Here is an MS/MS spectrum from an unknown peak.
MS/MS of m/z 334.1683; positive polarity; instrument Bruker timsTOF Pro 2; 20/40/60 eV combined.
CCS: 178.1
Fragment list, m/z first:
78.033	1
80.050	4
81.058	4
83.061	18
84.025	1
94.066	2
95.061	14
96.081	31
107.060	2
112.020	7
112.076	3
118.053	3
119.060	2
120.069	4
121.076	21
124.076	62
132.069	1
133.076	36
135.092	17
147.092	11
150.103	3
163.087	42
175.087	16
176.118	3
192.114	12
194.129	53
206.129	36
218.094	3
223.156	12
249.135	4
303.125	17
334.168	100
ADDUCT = [M+H]+
FORMULA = C16H20FN5O2
SMILES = CN1C(=O)CCC(CNC(=O)c2cc(F)c[nH]2)C1c1nccn1C
